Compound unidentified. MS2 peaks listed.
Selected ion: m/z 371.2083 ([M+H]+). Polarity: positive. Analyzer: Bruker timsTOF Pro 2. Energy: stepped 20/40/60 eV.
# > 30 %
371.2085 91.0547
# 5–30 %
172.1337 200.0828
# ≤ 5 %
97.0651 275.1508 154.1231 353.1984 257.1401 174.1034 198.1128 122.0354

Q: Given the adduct [M+H]+, what is the neutral mass? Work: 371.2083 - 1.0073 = 370.2010 Da.
Candidate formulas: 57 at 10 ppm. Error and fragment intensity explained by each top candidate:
C20H26N4O3 +1.4 ppm, 100%
C18H31N2O4P -3.0 ppm, 100%
C19H31ClN2O3 -3.5 ppm, 100%
C13H23FN10O2 +5.6 ppm, 100%
Result: C20H26N4O3 (+1.4 ppm, RDBE 10). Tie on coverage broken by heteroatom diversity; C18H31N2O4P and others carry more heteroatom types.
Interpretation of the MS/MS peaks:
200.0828 C11H10N3O+, loss of C9H17NO2
172.1337 C9H18NO2+, loss of C11H9N3O
97.0651 C6H9O+, loss of C14H18N4O2
91.0547 C7H7+, loss of C13H20N4O3; benzyl/tropylium
Substructure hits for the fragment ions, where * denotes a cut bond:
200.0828 *C(=O)Nc1cnn(Cc2ccccc2)c1
172.1337 *N1CC(C)OC2(CCOCC2)C1
97.0651 *CC1(*)CCOCC1
91.0547 *Cc1ccccc1
These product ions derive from C12(CCOCC1)CN(C(=O)Nc1cnn(Cc3ccccc3)c1)CC(C)O2, molecular formula C20H26N4O3.
